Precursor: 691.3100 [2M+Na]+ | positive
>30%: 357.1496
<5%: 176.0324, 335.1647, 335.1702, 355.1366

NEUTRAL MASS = 334.1605
FORMULA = C17H20F2N4O
INSTRUMENT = Bruker timsTOF Pro 2
COLLISION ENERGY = stepped 20/40/60 eV
CCS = 250.2
